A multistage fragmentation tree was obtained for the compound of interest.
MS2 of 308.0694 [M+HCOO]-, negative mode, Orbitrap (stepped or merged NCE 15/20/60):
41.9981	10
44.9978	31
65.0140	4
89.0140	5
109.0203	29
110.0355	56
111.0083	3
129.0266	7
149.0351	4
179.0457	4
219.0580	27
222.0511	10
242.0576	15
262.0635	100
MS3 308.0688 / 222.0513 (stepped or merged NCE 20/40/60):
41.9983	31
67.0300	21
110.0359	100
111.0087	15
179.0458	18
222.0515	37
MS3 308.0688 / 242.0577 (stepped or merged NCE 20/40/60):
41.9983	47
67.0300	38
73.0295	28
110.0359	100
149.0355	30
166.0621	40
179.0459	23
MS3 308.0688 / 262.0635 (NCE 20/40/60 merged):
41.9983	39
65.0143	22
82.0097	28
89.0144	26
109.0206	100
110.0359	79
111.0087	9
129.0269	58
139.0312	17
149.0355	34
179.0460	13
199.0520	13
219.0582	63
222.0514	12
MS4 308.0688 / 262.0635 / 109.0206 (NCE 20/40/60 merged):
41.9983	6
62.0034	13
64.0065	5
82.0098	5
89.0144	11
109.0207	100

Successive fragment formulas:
C10H12F2N3O6-, minus CH4F2O2 gives C9H8N3O4-
C10H12F2N3O6-, minus CH3FO2 gives C9H9FN3O4-
C10H12F2N3O6-, minus CH2O2 gives C9H10F2N3O4-
Give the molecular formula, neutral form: C9H11F2N3O4
In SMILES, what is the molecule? Nc1ccn(C2OC(CO)C(O)C2(F)F)c(=O)n1
What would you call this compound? gemcitabine
